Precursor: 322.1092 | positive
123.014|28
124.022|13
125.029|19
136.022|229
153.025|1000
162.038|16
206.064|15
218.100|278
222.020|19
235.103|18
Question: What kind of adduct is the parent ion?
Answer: [M+H]+
Question: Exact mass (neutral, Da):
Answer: 321.1010
Question: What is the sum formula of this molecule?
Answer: C14H18F3NO2S
Question: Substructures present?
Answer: alcohol; aniline nitrogen; benzene ring; piperidine; trifluoromethyl
Question: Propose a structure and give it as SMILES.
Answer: CCC1(O)CCN(c2ccccc2S(=O)C(F)(F)F)CC1
Question: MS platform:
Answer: Bruker timsTOF Pro 2
Question: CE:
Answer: 40 eV
Question: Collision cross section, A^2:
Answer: 160.8
